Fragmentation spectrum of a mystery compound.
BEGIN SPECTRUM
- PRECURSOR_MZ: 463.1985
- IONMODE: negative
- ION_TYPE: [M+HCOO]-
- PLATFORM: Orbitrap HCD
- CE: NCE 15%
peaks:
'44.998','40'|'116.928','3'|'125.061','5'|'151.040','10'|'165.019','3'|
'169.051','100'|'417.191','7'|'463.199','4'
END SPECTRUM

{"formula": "C23H30O7", "smiles": "CC(O)C(=O)C=CC=CC(=O)OC1C=C2COC(=O)C2(O)C2(C)CCCC(C)(C)C12", "name": "(E,E)-6-carbonyl-7-hydroxy-2,4-octadienoic acid 6-strobilactone-B ester", "reported_from": "Aspergillus ustus"}
